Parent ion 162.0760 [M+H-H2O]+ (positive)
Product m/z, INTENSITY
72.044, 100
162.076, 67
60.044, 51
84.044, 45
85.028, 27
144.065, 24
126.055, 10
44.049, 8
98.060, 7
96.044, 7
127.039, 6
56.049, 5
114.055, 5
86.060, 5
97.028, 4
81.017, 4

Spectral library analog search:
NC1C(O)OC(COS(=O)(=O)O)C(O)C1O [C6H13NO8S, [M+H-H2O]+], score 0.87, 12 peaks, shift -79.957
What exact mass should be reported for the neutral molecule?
179.0794
Formula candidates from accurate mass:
C6H13NO5 (-0.5 ppm)
State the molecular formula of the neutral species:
C6H13NO5
Exercise: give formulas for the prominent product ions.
144.065 C6H10NO3+, 126.055 C6H8NO2+, 98.060 C5H8NO+, 85.028 C4H5O2+, 84.044 C4H6NO+, 72.044 C3H6NO+, 60.044 C2H6NO+, 44.049 C2H6N+
Determine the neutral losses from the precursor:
H2O (water) to 144.065; H4O2 (two waters) to 126.055
Compound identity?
Kanosamine
Predicted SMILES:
NC(C(O)C=O)C(O)C(O)CO
Instrument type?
Orbitrap ID-X
Which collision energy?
NCE 15
